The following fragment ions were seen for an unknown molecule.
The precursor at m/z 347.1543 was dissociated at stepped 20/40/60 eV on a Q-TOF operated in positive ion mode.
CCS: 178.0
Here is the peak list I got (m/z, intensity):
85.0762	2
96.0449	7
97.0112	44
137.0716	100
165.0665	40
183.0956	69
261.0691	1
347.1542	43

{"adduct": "[M+H]+", "neutral_mass": "346.1463", "formula": "C17H22N4O2S", "smiles": "Cc1nc(C)c(CC(=O)N2CCN(Cc3ccsc3)CC2)c(=O)[nH]1"}
